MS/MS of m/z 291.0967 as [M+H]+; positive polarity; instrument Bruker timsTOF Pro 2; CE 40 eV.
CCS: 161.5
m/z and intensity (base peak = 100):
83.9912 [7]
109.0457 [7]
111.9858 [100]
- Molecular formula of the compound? C15H15FN2OS
- List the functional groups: amide, benzene ring, pyrrolidine, thiazole, aryl fluoride
- Resolved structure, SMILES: O=C(c1cscn1)N1CCC(Cc2ccc(F)cc2)C1
